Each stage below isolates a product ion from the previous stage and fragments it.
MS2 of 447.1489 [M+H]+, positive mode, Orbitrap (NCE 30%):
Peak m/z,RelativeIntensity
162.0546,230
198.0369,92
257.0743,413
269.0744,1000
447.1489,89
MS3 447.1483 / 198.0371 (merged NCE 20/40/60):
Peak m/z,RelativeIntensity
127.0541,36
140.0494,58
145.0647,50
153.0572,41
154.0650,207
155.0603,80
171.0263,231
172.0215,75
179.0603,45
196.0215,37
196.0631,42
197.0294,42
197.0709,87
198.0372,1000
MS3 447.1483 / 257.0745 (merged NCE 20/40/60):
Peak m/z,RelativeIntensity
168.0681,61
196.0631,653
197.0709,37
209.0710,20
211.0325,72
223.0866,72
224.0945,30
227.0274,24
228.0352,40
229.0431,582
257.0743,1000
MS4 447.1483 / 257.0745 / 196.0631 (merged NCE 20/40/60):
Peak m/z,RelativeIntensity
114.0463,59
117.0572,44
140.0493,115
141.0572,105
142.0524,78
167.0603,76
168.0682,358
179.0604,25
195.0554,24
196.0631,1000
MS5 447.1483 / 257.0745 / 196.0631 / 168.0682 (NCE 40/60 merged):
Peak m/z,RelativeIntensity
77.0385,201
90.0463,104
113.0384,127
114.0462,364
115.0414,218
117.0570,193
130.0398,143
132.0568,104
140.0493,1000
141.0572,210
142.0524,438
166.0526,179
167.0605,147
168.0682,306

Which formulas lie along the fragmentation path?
C24H23N4O3S+, minus C12H15N3O3 gives C12H8NS+
C24H23N4O3S+, minus C10H10N2O2 gives C14H13N2OS+
Which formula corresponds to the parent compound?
C24H22N4O3S
Deduced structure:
c1(CNC(=O)c2ccc(NC(C)=O)cc2)ccc2c(c1)Sc1ncccc1C(=O)N2CC
Annotated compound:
4-ACETAMIDO-N-[(6-ETHYL-5-OXO-5,6-DIHYDROPYRIDO[2,3-B][1,5]BENZOTHIAZEPIN-9-YL)METHYL]BENZAMIDE
